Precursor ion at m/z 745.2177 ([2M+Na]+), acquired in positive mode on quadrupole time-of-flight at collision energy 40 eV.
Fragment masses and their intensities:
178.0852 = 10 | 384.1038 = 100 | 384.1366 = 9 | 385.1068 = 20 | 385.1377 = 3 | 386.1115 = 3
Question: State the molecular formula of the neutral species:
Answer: C16H18F3NO5
Question: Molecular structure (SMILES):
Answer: O=C(O)CCN(C(=O)c1ccc(OC(F)(F)F)cc1)C1CCOCC1
Question: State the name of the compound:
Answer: 3-[N-(oxan-4-yl)-1-[4-(trifluoromethoxy)phenyl]formamido]propanoic acid
